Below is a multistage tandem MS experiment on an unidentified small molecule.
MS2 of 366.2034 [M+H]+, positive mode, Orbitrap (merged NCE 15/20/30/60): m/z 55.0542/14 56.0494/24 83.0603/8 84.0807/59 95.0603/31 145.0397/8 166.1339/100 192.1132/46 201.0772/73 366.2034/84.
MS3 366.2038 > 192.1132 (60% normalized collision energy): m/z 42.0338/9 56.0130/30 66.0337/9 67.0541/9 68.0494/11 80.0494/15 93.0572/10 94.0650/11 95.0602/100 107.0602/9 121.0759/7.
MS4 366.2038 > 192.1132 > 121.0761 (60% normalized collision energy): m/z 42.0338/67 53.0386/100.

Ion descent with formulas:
C19H24N7O+ -(C9H10N4)-> C10H14N3O+ -(C3H5NO)-> C7H9N2+
1. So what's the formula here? C19H23N7O
2. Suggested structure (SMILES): C1CN(C(=O)Nc2cccc(-c3ncn(C)n3)c2)CCC1c1cn[nH]c1C
